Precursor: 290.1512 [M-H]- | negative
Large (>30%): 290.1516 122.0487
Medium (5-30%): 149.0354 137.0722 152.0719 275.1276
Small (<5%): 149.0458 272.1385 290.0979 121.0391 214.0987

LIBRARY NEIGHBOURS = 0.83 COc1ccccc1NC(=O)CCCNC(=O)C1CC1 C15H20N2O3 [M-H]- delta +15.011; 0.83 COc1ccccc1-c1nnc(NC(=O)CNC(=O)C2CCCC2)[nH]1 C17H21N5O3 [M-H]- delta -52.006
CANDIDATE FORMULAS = C15H21N3O3 (+0.6 ppm), C9H22N7O2P (+4.2 ppm), C8H18FN9O2 (+5.9 ppm); 15 CHNOPSFCl formulas within 10 ppm
FORMULA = C15H21N3O3
FRAGMENTS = 149.0354 C7H5N2O2-; 137.0722 C7H9N2O-; 122.0487 C6H6N2O-
SMILES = COc1ccc(NC(=O)CC2CCCCNC2=O)c(C)n1
INSTRUMENT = Bruker timsTOF Pro 2
COLLISION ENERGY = 20/40/60 eV combined
CCS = 174.8
